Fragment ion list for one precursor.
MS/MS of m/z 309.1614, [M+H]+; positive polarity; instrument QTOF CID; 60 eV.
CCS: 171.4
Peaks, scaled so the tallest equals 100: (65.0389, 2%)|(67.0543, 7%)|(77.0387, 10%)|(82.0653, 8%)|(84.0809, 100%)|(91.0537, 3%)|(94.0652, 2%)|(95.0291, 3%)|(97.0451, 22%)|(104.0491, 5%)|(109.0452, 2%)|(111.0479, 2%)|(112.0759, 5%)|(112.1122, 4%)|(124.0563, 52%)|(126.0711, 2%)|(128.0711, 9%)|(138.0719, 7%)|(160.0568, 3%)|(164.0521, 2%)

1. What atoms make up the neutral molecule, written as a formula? C16H21FN2O3
2. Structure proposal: CCOC(=O)N1CCCC(C(=O)Nc2ccc(C)cc2F)C1
3. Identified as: ethyl 3-[(2-fluoro-4-methylphenyl)carbamoyl]piperidine-1-carboxylate
